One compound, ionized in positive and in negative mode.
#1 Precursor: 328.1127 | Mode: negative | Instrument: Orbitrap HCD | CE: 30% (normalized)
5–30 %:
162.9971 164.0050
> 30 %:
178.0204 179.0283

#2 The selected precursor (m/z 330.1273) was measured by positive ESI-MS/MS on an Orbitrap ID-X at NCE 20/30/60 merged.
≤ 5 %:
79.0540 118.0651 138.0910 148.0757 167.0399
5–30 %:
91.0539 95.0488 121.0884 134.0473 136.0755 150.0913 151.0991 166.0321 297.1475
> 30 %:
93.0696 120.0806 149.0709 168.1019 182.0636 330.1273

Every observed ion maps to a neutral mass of 329.1200 from 328.1127 as [M-H]-; 329.1200 from 330.1273 as [M+H]+.
{"formula": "C17H19N3O2S", "fragments": "from the [M+H]+ precursor, 182.0636 C9H12NOS+, 151.0991 C9H13NO+, 149.0709 C8H9N2O+, 136.0755 C8H10NO+, 120.0806 C8H10N+", "class": "Organoheterocyclic compounds > Benzimidazoles", "smiles": "COc1ccc2nc(SCc3ncc(C)c(OC)c3C)[nH]c2c1", "name": "Ufiprazole"}
